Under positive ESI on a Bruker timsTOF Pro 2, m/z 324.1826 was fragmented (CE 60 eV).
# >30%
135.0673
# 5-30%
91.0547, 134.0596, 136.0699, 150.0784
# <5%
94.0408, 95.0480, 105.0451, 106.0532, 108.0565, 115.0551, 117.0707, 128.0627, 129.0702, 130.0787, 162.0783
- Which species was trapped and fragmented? [M+H]+
- Which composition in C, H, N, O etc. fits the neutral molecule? C18H21N5O
- Substructure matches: benzene ring
- Structure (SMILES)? Cc1nnc2ccc(NCC3(c4ccccc4)CCOCC3)nn12
- Compound: 3-methyl-N-[(4-phenyloxan-4-yl)methyl]-[1,2,4]triazolo[4,3-b]pyridazin-6-amine
